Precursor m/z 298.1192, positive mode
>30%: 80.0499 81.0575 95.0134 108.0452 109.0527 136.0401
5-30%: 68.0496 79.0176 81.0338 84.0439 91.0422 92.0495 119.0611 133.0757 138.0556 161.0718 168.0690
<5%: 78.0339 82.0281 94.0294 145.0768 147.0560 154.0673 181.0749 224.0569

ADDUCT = [M+H]+
FORMULA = C16H15N3O3
GROUPS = amide; lactam; benzene ring; pyridine
SMILES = CN1C(=O)CN(C(=O)c2ccc(=O)n(C)c2)c2ccccc21
INSTRUMENT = Bruker timsTOF Pro 2
COLLISION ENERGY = 60 eV
CCS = 172.0
